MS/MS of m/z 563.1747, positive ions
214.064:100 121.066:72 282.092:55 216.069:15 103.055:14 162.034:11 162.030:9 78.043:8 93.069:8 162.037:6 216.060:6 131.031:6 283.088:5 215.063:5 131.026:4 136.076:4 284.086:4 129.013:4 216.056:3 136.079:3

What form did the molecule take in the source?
[2M+H]+
Q: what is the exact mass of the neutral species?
281.0834
Proposed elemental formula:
C12H15N3O3S
Q: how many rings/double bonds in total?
7
What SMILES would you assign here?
Cn1cnc(S(=O)(=O)N2CCCC2c2ccco2)c1
Instrument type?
Bruker timsTOF Pro 2
Energy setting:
40 eV
Collision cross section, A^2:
219.3
